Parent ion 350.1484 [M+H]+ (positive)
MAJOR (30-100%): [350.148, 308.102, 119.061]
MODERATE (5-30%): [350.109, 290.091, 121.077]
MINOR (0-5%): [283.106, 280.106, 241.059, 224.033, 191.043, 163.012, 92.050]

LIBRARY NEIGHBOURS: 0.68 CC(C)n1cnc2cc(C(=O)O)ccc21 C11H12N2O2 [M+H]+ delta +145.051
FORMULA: C18H18F3N3O
FRAGMENTS: 308.102 C15H13F3N3O+, 290.091 C15H11F3N3+
SMILES: CC(C)N(C(=O)c1ccnc(C2CC2)n1)c1cccc(C(F)(F)F)c1
NAME: 2-cyclopropyl-N-(propan-2-yl)-N-[3-(trifluoromethyl)phenyl]pyrimidine-4-carboxamide
INSTRUMENT: Bruker timsTOF Pro 2
COLLISION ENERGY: stepped 20/40/60 eV
CCS: 177.6
